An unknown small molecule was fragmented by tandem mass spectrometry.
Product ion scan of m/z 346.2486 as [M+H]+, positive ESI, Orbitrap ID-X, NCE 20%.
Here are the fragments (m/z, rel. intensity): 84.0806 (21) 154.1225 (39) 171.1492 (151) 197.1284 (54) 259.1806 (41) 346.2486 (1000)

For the [M+H]+ case the neutral comes to 346.2486 - 1.0073 = 345.2413 Da.
A 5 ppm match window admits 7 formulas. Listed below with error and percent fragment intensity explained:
C10H29F2N9O2 +0.3 ppm, 13%
C20H31N3O2 -0.9 ppm, 100%
C15H32ClN7 +1.6 ppm, 20%
C13H28FN9O +3.6 ppm, 82%
C17H32FN3O3 -4.2 ppm, 87%
Fragment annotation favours C20H31N3O2, with a -0.9 ppm error and RDBE of 7.
Interpreting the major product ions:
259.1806 C16H23N2O+, loss of morpholine (C4H9NO)
197.1284 C10H17N2O2+, loss of C10H15N
171.1492 C9H19N2O+, loss of C11H13NO
154.1225 C9H16NO+, loss of C11H16N2O
Matched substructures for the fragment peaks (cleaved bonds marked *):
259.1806 *C1(CNC(=O)Nc2ccc(C(C)(C)C)cc2)CCC1
197.1284 *C(=O)NCC1(N2CCOCC2)CCC1
171.1492 *NCC1(N2CCOCC2)CCC1
154.1225 *CC1(N2CCOCC2)CCC1
The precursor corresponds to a C20H31N3O2 species with structure CC(C)(C)c1ccc(NC(=O)NCC2(N3CCOCC3)CCC2)cc1.
